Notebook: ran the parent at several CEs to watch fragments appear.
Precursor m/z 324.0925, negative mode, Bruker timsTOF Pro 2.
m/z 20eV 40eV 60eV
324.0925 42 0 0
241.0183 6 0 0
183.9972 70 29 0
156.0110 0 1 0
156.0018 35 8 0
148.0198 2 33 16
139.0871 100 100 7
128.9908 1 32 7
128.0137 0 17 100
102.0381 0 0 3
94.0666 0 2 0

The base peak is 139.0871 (C7H11N2O-) when the collision energy is low and 128.0137 (C8H2NO-) when it is high.
{"adduct": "[M-H]-", "fragments": "183.9972 C8H4ClFNO-; 156.0018 C7H4ClFN-; 139.0871 C7H11N2O-; 128.9908 C6H3ClF-; 128.0137 C8H2NO-", "formula": "C15H17ClFN3O2", "smiles": "O=C1CN(C(=O)NCc2ccc(F)c(Cl)c2)CN1CC1CC1"}
